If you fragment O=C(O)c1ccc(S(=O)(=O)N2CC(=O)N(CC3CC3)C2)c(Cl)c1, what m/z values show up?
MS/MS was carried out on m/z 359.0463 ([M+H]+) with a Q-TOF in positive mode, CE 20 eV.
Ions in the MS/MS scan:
Ion m/z,Relative
84.081,510
218.952,59
247.978,365
286.990,421
289.004,189
305.000,548
316.998,69
359.046,1000
